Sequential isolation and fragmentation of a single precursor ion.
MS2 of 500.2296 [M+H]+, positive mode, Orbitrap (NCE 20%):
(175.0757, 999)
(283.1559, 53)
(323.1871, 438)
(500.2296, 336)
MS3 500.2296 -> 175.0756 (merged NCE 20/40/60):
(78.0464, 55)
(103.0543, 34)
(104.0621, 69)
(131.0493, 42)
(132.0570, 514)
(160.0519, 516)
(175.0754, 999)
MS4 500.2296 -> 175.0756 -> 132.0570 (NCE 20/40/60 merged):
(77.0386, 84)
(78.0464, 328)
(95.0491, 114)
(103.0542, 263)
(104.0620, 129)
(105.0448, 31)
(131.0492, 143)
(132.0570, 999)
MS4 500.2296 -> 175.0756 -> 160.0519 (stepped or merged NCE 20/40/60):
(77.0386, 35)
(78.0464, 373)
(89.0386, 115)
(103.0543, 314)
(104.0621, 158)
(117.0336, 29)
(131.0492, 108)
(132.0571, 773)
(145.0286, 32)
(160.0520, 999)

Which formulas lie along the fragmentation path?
C28H30N5O4+ -(C17H19N5O2)-> C11H11O2+ -(C2H3O)-> C9H8O+
C28H30N5O4+ -(C17H19N5O2)-> C11H11O2+ -(CH3)-> C10H8O2+
Question: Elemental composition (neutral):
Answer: C28H29N5O4
Question: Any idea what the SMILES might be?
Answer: c1ccc2c(c1OC)OC1(C)CC2NC(=O)N1c1cccc(C(=O)N2CCN(c3ccccn3)CC2)c1
